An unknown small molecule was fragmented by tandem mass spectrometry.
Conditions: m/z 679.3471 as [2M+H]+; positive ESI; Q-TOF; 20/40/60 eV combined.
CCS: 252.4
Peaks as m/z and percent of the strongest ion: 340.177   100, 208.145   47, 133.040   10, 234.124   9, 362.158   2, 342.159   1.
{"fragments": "340.177 C18H22N5O2+; 234.124 C12H16N3O2+; 208.145 C11H18N3O+; 133.040 C7H5N2O+", "formula": "C18H21N5O2", "rdbe": "11", "smiles": "CCc1nnc(C23CCCC2CN(C(=O)c2cc(C#N)[nH]c2C)C3)o1"}
